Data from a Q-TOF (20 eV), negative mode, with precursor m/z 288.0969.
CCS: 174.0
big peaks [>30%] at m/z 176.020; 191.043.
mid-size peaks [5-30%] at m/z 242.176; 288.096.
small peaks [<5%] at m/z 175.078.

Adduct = [M-H]-
Formula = C12H14F3N3O2
Smiles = COc1cc(C(F)(F)F)ncc1NC(=O)NCC1CC1
Name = 3-(cyclopropylmethyl)-1-[4-methoxy-6-(trifluoromethyl)pyridin-3-yl]urea
